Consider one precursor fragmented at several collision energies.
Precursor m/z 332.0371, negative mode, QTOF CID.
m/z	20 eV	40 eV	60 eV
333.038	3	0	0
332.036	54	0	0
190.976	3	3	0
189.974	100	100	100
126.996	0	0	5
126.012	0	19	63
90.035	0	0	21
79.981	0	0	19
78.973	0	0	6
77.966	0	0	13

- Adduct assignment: [M-H]-
- Based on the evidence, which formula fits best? C13H16ClNO5S
- Structure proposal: O=C(O)C1(CNS(=O)(=O)c2cccc(Cl)c2)CCOCC1
